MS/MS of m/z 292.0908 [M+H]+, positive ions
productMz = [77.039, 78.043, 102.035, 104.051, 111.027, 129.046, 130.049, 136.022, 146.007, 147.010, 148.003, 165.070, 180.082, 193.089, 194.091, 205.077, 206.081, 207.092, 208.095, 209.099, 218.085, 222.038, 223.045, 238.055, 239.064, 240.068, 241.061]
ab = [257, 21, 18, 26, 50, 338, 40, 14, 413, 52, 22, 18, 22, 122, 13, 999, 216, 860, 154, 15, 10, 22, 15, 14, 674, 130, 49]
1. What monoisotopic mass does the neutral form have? 291.0830
2. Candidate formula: C17H13N3S
3. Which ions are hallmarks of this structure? 77.039 = phenyl
4. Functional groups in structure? nitrile; thioether; benzene ring
5. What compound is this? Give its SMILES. N#CCCSc1nnc(-c2ccccc2)c2ccccc12
6. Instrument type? Bruker timsTOF Pro 2
7. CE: 40 eV
8. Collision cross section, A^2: 166.2
